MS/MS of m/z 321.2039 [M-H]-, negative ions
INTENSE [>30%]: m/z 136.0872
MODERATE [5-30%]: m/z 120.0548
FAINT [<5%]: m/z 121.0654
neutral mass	322.2117
candidate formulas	C15H26N6O2 (-1.7 ppm), C14H30N2O6 (+2.5 ppm), C15H31FN2O2S (+6.7 ppm), C13H31N4O3P (-6.8 ppm); 16 CHNOPSFCl formulas within 10 ppm
formula	C15H26N6O2
smiles	CC(NC(=O)N1CCn2c(C(C)C)nnc2C1C)C(=O)N(C)C
instrument	Bruker timsTOF Pro 2
collision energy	60 eV
ccs	191.2
